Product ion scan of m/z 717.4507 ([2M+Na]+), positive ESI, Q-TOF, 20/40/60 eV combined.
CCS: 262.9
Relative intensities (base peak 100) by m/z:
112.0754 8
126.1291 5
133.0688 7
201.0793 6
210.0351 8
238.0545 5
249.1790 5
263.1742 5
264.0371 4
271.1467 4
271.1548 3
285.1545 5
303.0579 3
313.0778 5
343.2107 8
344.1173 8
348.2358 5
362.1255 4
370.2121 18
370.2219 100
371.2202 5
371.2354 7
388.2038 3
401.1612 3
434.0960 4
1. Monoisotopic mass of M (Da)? 347.2321
2. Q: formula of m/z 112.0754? C6H10NO+
3. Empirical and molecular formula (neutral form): C18H29N5O2
4. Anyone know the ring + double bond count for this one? 7
5. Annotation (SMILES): CC(C)c1ncncc1C(=O)NC1CCN(C(=O)NC(C)(C)C)CC1
